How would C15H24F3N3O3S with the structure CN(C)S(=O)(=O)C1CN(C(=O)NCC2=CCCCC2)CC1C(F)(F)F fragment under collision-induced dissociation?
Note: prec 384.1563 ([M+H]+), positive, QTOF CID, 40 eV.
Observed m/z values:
202.015:100 138.053:67 209.091:36 247.073:31 166.085:18 95.087:11 273.052:6 98.041:4
CCS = 182.2
